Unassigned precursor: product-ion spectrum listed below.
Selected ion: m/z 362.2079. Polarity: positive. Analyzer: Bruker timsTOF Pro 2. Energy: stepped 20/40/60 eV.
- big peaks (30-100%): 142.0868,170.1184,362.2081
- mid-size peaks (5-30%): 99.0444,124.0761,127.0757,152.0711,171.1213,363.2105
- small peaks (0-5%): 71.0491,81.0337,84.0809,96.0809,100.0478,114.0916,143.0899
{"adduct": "[M+H]+", "precursor_ion": "C19H28N3O4+", "fragments": "170.1184 C9H16NO2+, 152.0711 C8H10NO2+, 142.0868 C7H12NO2+, 127.0757 C7H11O2+, 124.0761 C7H10NO+, 99.0444 C5H7O2+, 96.0809 C6H10N+", "formula": "C19H27N3O4", "smiles": "CCOC(=O)C1CCCN(CC(=O)Nc2ccc(C(=O)N(C)C)cc2)C1"}
